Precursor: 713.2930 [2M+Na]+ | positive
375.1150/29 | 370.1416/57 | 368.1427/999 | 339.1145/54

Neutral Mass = 345.1511
Formula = C18H23N3O2S
Instrument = Bruker timsTOF Pro 2
Collision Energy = 60 eV
Ccs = 270.4
